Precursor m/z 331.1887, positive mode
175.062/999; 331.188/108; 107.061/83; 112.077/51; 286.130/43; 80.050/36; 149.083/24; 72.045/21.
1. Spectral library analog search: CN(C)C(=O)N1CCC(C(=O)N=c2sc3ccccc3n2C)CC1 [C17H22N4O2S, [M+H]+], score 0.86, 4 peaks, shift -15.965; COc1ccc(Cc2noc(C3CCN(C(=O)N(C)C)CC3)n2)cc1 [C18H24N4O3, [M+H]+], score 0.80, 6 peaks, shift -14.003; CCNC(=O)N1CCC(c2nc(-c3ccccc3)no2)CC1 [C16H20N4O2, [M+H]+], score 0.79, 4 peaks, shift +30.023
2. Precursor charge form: [M+H]+
3. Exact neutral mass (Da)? 330.1804
4. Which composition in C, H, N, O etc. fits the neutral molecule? C16H22N6O2
5. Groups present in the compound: amide, urea, pyridine, piperidine
6. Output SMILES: Cc1ccn2c(NC(=O)C3CCN(C(=O)N(C)C)CC3)nnc2c1
7. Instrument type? Bruker timsTOF Pro 2
8. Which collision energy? 20/40/60 eV combined
9. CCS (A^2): 174.9
